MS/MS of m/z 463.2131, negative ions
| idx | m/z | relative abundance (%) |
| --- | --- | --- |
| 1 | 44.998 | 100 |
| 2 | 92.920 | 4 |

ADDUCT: [M+HCOO]-
FORMULA: C24H31FO5
FRAGMENTS: 44.998 CHO2-
CLASS: Lipids and lipid-like molecules > Steroids and steroid derivatives > Pregnane steroids
GROUPS: ester, ketone, alcohol, steroid-type tetracycle
SMILES: CC(=O)OC1(C(C)=O)CCC2C3CC(C)C4=CC(=O)C=CC4(C)C3(F)C(O)CC21C
NAME: Fluorometholone acetate
INSTRUMENT: Orbitrap ID-X
COLLISION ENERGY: NCE 60%
